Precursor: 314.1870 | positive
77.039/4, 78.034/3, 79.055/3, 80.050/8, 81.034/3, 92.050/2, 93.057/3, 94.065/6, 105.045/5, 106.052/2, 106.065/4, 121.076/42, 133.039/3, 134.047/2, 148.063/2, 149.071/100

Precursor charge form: [M+H]+. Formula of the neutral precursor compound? C18H23N3O2. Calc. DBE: 9. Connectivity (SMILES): Cc1ccc(NC(=O)N2CCCCCC2c2ccco2)c(C)n1. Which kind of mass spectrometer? Bruker timsTOF Pro 2. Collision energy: 60 eV. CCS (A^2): 177.2.
